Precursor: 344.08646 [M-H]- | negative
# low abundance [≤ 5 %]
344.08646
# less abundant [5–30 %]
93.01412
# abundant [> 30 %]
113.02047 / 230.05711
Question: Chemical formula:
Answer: C17H13F2N3O3
Question: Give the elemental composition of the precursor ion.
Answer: C17H12F2N3O3-
Question: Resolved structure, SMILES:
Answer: CCOC(=O)c1cnn2ccc(NC(=O)c3c(F)cccc3F)cc12
Question: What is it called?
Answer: ethyl 5-(2,6-difluorobenzamido)pyrazolo[1,5-a]pyridine-3-carboxylate
Question: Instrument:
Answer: Orbitrap ID-X
Question: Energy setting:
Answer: NCE 30
